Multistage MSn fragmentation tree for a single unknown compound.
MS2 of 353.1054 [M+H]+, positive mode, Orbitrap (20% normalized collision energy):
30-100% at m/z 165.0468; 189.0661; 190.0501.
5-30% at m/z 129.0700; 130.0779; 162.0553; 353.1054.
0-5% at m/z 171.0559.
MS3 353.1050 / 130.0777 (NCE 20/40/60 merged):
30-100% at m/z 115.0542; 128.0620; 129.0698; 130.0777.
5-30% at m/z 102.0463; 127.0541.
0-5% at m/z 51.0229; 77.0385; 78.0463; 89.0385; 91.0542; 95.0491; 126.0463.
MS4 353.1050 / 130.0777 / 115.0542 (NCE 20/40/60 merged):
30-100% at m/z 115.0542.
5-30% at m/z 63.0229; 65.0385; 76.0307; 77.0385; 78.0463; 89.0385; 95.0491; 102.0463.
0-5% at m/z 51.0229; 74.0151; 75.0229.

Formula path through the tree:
C20H18ClN2O2+, minus C10H8ClN2O2 gives C10H10+, minus CH3 gives C9H7+
Deduce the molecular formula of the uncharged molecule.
C20H17ClN2O2
Proposed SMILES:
O=C(NC1CC(c2cccc(Cl)c2)C1)c1cc2ccccc2c(=O)[nH]1
